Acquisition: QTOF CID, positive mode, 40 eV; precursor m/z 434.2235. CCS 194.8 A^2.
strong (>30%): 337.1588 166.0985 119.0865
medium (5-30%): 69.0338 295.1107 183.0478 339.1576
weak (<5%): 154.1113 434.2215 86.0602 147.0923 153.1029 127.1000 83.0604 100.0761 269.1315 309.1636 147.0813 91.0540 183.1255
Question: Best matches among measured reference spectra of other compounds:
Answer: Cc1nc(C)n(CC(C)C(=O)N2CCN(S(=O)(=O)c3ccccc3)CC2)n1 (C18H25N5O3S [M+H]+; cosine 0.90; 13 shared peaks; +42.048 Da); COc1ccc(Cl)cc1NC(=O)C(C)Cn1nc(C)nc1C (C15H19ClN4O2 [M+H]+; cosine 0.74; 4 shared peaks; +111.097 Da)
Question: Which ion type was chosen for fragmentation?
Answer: [M+H]+
Question: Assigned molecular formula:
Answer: C21H31N5O3S
Question: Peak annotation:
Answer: 337.1588 C17H25N2O3S+; 166.0985 C8H12N3O+; 119.0865 C9H11+
Question: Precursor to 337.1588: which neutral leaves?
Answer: C4H7N3
Question: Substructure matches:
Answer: amide, sulfonamide, benzene ring, piperazine
Question: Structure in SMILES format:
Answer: Cc1cc(C)c(S(=O)(=O)N2CCN(C(=O)CC(C)n3nc(C)nc3C)CC2)c(C)c1
